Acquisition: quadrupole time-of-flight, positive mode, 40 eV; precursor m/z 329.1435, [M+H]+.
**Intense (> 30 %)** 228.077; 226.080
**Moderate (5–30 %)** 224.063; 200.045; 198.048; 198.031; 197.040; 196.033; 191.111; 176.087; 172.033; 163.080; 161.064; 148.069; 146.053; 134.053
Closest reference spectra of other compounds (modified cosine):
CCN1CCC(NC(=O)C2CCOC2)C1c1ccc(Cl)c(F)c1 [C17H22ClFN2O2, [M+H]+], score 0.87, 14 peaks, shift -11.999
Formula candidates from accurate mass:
C18H26Cl2O (+0.5 ppm), C16H22ClFN2O2 (+2.6 ppm), C11H22F2N4O3S (-5.6 ppm); 49 CHNOPSFCl formulas within 10 ppm
What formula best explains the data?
C16H22ClFN2O2
Major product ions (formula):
226.080 C12H14ClFN+, 224.063 C12H12ClFN+, 198.048 C10H10ClFN+, 196.033 C10H8ClFN+, 146.053 C10H7F+
Total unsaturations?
6
Compound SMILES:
CCN1CCC(NC(=O)C(C)OC)C1c1ccc(Cl)c(F)c1
